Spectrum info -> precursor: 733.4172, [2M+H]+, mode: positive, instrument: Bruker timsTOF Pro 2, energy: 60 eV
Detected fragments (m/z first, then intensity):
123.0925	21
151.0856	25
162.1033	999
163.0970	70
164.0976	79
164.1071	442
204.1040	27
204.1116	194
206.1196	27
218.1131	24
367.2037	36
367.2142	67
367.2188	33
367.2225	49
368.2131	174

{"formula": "C21H26N4O2", "smiles": "c12ccc(OC)cc1CCCN2C(=O)CCc1c(C)nn(CCC#N)c1C"}
